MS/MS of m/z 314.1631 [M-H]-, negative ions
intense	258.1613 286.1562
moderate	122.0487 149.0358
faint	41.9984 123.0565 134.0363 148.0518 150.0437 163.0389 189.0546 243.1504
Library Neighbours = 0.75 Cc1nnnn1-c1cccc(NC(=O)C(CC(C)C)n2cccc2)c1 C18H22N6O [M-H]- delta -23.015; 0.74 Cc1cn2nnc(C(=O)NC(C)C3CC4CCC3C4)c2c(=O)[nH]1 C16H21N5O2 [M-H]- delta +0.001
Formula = C16H21N5O2
Fragments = 134.0363 C6H4N3O-, 41.9984 CNO-
Diagnostic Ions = 41.9984 = cyanate
Groups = amide, pyrrolidine
Smiles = Cc1cn2nnc(C(=O)N3CCCC3C3CCCC3)c2c(=O)[nH]1
Instrument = Orbitrap ID-X
Collision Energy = NCE 30%
